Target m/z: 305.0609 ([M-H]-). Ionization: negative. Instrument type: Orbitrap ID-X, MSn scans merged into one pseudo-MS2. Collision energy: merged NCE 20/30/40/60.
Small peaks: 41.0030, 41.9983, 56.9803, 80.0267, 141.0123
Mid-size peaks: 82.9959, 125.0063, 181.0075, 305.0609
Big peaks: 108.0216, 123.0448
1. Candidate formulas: C7H20ClN4O3PS (-0.2 ppm), C22H10O2 (+0.3 ppm), C14H14N2O4S (+2.4 ppm); 37 CHNOPSFCl formulas within 5 ppm
2. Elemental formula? C14H14N2O4S
3. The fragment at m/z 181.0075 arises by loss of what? C7H8O2
4. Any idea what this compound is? N'-[2-(2-methoxyphenoxy)acetyl]-2-thiophenecarbohydrazide
5. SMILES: COc1ccccc1OCC(=O)NNC(=O)c1cccs1
